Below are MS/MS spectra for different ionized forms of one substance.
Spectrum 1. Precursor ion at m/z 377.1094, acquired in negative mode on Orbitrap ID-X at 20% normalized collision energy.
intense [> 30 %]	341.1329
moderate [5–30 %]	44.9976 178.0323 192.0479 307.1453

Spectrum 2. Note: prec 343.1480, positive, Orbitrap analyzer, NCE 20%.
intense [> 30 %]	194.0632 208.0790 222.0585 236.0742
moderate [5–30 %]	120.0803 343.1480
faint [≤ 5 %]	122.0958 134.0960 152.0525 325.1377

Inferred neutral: 342.1400 from 377.1094 as [M+Cl]-; 342.1407 from 343.1480 as [M+H]+
- What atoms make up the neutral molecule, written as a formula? C19H22N2O2S
- Assigned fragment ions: from the [M+Cl]- precursor, 341.1329 C19H21N2O2S-
- Proposed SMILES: CCc1ccccc1NC(=O)CSCC(=O)Nc1ccc(C)cc1
- Record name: 2-{[2-(2-ethylanilino)-2-oxoethyl]sulfanyl}-N-(4-methylphenyl)acetamide
